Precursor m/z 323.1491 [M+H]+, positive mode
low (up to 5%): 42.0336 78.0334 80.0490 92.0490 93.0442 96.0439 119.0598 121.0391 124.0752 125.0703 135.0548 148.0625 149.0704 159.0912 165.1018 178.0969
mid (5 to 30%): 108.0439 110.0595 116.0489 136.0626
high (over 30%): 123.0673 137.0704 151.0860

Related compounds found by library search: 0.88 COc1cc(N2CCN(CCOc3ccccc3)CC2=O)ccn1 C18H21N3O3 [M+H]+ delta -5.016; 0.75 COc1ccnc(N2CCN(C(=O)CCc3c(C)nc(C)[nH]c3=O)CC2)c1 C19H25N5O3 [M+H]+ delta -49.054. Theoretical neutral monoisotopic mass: 322.1430. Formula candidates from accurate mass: C15H24F2O3S (+1.2 ppm), C18H18N4O2 (-3.6 ppm), C14H14N10 (+4.8 ppm); 21 CHNOPSFCl formulas within 5 ppm. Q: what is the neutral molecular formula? C18H18N4O2. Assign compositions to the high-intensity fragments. 151.0860 C8H11N2O+, 137.0704 C7H9N2O+, 116.0489 C8H6N+. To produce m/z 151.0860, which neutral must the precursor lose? C10H8N2O. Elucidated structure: COc1cc(N2CCN(Cc3cccc(C#N)c3)CC2=O)ccn1. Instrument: Orbitrap ID-X. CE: NCE 60.
